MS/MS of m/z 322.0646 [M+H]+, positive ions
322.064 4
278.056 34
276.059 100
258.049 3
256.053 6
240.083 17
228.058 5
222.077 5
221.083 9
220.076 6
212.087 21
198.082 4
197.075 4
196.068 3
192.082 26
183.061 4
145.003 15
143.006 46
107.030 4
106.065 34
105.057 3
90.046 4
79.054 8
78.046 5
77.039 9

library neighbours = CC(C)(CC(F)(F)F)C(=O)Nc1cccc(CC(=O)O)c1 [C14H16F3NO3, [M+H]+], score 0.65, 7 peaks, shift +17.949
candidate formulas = C16H13ClFNO3 (+1.6 ppm), C8H11F4N3O6 (-3.3 ppm), C15H16NO3PS (-4.8 ppm), C10H8FN9OS (+5.2 ppm), C9H15F4N3OS2 (-6.1 ppm); 77 CHNOPSFCl formulas within 10 ppm
formula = C16H13ClFNO3
precursor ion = C16H14ClFNO3+
fragments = 276.059 C15H12ClFNO+, 240.083 C15H11FNO+, 212.087 C14H11FN+, 143.006 C7H5ClF+, 106.065 C7H8N+
neutral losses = CH2O2 (formic acid (or H2O + CO)) to 276.059
rdbe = 10
smiles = c1(CC(=O)Nc2cccc(CC(=O)O)c2)c(F)cccc1Cl
instrument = Bruker timsTOF Pro 2
collision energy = 20/40/60 eV combined
ccs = 168.6
